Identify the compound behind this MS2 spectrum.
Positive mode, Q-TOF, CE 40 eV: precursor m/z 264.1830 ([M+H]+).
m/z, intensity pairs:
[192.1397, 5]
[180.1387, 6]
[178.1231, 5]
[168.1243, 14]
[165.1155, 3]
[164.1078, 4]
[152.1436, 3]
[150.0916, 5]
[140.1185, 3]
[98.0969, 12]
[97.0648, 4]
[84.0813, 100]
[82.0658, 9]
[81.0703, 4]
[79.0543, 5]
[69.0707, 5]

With [M+H]+ as the ion type, we get M = 264.1830 - 1.0073 = 263.1757.
7 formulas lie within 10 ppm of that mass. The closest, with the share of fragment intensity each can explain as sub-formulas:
C10H22FN5O2 -0.1 ppm, 85%
C11H26N3O2P -2.1 ppm, 86%
C13H21N5O +4.2 ppm, 100%
Going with C13H21N5O here - most fragments fit it, +4.2 ppm off, RDBE 6.
My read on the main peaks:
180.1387 C11H18NO+, loss of C2H4N4
178.1231 C11H16NO+, loss of C2H6N4
168.1243 C7H14N5+, loss of C6H8O
150.0916 C9H12NO+, loss of C4H10N4
98.0969 C6H12N+, loss of C7H10N4O
84.0813 C5H10N+, loss of C8H12N4O; tetrahydropyridinium (piperidine type)
82.0658 C5H8N+, loss of C8H14N4O
79.0543 C6H7+, loss of C7H15N5O
69.0707 C5H9+, loss of C8H13N5O
Substructure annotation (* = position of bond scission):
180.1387 *C1CCCCN1C(=O)C(C)C1CC1
178.1231 *C1CCCCN1C(=O)C(C)C1CC1
168.1243 *N1CCCCC1Cc1nn[nH]n1
98.0969 *CC1CCCCN1*
Answer: C13H21N5O, CC(C(=O)N1CCCCC1Cc1nn[nH]n1)C1CC1
